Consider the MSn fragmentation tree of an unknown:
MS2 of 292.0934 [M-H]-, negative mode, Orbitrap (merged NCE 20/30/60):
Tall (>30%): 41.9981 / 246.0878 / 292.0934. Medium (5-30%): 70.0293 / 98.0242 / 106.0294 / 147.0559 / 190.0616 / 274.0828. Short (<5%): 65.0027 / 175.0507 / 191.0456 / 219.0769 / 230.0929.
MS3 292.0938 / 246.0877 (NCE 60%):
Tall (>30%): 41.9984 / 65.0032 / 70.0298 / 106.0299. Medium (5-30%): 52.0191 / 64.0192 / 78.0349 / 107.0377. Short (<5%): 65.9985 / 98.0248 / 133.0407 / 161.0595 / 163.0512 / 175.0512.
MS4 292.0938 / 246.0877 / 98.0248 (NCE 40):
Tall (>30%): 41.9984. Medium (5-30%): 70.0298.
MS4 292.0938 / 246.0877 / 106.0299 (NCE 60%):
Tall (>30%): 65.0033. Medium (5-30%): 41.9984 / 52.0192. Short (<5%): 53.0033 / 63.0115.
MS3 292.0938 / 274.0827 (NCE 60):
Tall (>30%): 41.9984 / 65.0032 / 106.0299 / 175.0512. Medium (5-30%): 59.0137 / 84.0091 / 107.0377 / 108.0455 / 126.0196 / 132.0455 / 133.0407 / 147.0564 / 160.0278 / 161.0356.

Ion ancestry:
C13H14N3O5-, minus CH2O2 gives C12H12N3O3-, minus C8H8N2O gives C4H4NO2-
C13H14N3O5-, minus H2O gives C13H12N3O4-
{"formula": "C13H15N3O5", "smiles": "Cc1cc(C(=O)NCC(C)(O)C(=O)O)c2c(C)noc2n1"}
